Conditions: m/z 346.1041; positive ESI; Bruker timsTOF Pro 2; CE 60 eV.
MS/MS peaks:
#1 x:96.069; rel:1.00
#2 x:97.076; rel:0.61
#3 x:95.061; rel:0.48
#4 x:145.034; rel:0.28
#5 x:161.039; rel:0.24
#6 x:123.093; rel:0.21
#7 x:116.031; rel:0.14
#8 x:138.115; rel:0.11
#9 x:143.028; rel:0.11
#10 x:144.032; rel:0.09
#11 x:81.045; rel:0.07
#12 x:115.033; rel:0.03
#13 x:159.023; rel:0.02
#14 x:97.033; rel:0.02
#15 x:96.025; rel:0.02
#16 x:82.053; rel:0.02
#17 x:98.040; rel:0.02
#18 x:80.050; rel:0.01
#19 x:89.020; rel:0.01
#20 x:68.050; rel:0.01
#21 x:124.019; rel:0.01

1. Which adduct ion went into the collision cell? [M+H]+
2. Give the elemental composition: C14H17F2N3O3S
3. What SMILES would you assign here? Cc1nn(C(C)C)c(C)c1S(=O)(=O)Nc1c(O)cc(F)cc1F
